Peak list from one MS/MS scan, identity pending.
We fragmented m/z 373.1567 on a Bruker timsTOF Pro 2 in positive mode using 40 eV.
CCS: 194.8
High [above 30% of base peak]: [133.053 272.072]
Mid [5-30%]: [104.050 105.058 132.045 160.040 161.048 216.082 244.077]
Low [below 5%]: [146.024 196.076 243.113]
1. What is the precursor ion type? [M+H]+
2. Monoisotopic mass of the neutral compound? 372.1485
3. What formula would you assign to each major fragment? 272.072 C15H11FNO3+, 244.077 C14H11FNO2+, 216.082 C13H11FNO+
4. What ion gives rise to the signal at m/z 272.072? C15H11FNO3+
5. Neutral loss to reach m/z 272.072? C5H11NO
6. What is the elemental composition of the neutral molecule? C20H21FN2O4
7. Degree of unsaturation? 11
8. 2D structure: O=C(COc1ccccc1F)Nc1cccc(C(=O)N2CCC(O)CC2)c1
